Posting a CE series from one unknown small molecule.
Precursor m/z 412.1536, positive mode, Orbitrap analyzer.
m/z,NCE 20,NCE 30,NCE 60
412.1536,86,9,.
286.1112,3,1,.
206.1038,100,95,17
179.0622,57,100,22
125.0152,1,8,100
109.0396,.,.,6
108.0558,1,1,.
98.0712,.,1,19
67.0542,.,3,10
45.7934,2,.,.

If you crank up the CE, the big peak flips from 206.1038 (C9H12N5O+) to 125.0152 (C7H6Cl+).
Adduct	[M+H]+
Fragments	206.1038 C9H12N5O+, 179.0622 C11H12Cl+, 125.0152 C7H6Cl+, 98.0712 C4H8N3+
Formula	C21H22ClN5O2
Smiles	C(=O)(Nc1cc(C)nn1-c1nc(=O)cc(C)[nH]1)C1(c2ccc(Cl)cc2)CCCC1
